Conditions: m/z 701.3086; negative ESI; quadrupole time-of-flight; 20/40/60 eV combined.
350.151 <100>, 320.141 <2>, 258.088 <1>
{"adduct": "[2M-H]-", "neutral_mass": "351.1583", "formula": "C20H21N3O3", "rdbe": "12", "smiles": "[nH]1c(=O)[nH]c2ccc(C(=O)N3CCCC3(CO)Cc3ccccc3)cc12"}
